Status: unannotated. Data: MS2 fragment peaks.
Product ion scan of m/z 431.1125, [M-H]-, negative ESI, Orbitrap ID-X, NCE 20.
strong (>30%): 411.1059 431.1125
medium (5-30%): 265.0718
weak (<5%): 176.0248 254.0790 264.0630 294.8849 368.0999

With [M-H]- as the ion type, we get M = 431.1125 + 1.0073 = 432.1198.
Of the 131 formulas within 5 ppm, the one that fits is C21H16F4N4O2 (-2.7 ppm, RDBE 14).
Diagnostic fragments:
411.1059 C21H14F3N4O2-, loss of hydrogen fluoride (FH)
368.0999 C20H13F3N3O-, loss of CH2FNO
Structural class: Benzene and substituted derivatives / Trifluoromethylbenzenes
Match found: C21H16F4N4O2 / FC(F)(F)c1ccc(C2CC(=O)NC(C)=C2C(=O)Nc2cc3cn[nH]c3cc2F)cc1
